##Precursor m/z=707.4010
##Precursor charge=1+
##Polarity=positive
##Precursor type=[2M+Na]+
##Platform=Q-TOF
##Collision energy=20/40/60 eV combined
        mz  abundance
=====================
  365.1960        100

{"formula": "C19H26N4O2", "rdbe": "9", "smiles": "C(CC1CCCCO1)NC(=O)NCc1ccccc1-n1ccc(C)n1"}
